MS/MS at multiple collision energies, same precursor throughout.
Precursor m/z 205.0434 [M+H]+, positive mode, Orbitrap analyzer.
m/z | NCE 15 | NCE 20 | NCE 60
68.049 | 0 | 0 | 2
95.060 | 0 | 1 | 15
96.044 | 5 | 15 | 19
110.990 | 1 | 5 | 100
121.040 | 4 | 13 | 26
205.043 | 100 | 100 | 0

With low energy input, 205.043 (C10H9N2OS+) is the prominent product ion; with high energy input, 110.990 (C5H3OS+) is.
Anyone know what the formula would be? C10H8N2OS
Compound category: Thiophene carboxylic acids and derivatives
Give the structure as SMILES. O=C(Nc1cccnc1)c1cccs1
